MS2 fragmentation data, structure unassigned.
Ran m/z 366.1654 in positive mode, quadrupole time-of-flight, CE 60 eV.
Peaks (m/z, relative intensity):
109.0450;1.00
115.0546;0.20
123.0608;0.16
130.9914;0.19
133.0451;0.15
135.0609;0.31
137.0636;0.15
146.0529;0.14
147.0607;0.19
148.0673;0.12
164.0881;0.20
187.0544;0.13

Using [M+H]+, the arithmetic 366.1654 - 1.0073 gives 365.1581 Da for M.
Elemental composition C18H24FN3O2S (+2.2 ppm, RDBE 8), picked from 70 formulas within 10 ppm.
Major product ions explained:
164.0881 C10H11FN+, loss of C8H14N2O2S
147.0607 C10H8F+, loss of C8H17N3O2S
135.0609 C9H8F+, loss of C9H17N3O2S
130.9914 C3H3N2O2S+, loss of C15H22FN
123.0608 C8H8F+, loss of C10H17N3O2S
115.0546 C9H7+, loss of C9H18FN3O2S
109.0450 C7H6F+, loss of C11H19N3O2S; fluorobenzyl
For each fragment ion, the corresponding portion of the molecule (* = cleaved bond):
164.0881 *C1CC(c2ccc(F)cc2)CN1*
147.0607 *C(C)CC(*)c1ccc(F)cc1
135.0609 *CC(C*)c1ccc(F)cc1
130.9914 *n1cnc(S(*)(=O)=O)c1
Record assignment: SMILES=CC(C)Cn1cnc(S(=O)(=O)N2CC(c3ccc(F)cc3)CC2C)c1; formula=C18H24FN3O2S
